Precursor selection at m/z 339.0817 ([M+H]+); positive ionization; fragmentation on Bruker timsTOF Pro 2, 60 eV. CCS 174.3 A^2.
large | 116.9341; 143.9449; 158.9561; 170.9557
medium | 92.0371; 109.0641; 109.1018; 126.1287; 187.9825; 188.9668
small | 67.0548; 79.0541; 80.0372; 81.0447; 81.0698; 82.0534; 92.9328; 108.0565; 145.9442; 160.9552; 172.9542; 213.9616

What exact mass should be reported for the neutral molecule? 338.0742
Give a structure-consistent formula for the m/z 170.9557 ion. C5H4BrN2+
Which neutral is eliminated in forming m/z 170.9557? C9H16N2O
Formula: C14H19BrN4O
functional_groups: urea; pyrimidine; aryl bromide
SMILES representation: O=C(NCc1ncc(Br)cn1)NC1CC12CCCCC2
